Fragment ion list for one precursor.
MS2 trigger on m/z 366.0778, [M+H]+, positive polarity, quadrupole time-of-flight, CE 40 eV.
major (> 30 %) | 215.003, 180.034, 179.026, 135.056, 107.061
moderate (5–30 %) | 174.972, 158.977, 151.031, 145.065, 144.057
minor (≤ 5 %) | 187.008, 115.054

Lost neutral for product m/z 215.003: C7H9N3O. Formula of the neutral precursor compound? C17H17Cl2N3O2. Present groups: amide, benzene ring, pyrimidine, aryl chloride. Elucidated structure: C(=O)(CCc1ccncn1)NC1CCCOc2c1ccc(Cl)c2Cl.
